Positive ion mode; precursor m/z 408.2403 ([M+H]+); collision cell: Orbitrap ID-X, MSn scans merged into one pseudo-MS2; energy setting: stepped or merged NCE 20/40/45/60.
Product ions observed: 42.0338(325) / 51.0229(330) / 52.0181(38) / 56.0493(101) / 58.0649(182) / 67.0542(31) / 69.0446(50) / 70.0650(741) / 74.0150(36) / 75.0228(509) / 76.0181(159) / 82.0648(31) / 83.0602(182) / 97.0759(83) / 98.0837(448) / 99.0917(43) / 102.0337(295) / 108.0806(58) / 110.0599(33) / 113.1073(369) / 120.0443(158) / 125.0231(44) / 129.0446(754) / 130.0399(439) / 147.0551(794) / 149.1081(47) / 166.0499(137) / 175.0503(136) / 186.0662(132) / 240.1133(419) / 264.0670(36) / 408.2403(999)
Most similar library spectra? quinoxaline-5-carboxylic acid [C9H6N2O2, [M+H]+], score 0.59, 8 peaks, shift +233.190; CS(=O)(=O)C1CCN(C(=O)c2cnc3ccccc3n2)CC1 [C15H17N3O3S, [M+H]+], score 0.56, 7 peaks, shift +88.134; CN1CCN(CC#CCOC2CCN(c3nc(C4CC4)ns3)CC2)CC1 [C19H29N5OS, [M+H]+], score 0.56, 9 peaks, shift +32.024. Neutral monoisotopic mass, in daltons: 407.2321. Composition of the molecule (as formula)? C23H29N5O2. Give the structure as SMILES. CN1CCN(CC#CCOC2CCN(C(=O)c3cnc4ccccc4n3)CC2)CC1.
